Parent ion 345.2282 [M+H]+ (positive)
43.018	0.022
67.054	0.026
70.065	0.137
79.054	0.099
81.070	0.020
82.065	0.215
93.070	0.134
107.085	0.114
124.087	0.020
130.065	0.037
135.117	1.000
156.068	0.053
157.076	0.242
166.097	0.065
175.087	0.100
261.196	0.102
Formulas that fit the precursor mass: C19H36OS2 (+0.5 ppm), C19H28N4O2 (-0.9 ppm), C11H30ClFN8O (-1.7 ppm), C14H28F4N4O (+2.9 ppm), C18H32O6 (+3.0 ppm); 13 CHNOPSFCl formulas within 5 ppm
Based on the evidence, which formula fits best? C19H28N4O2
Annotate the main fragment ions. 135.117 C10H15+; 82.065 C5H8N+; 70.065 C4H8N+
Structure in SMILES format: Cc1nc(C2CCCN2CC(=O)NC2C3CC4CC(C3)CC2C4)no1
MS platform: Orbitrap ID-X
Collision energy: NCE 60%
